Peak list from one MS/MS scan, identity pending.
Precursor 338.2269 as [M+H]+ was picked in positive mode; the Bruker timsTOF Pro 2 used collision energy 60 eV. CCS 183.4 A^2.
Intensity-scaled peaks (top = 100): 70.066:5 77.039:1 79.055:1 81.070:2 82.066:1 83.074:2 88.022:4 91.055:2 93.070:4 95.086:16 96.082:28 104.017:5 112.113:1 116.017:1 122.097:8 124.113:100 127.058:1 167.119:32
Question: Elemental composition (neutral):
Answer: C18H31N3OS
Question: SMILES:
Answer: O=C(NC1CCN2CCCC2C1)N1CCSC2(CCCCC2)C1
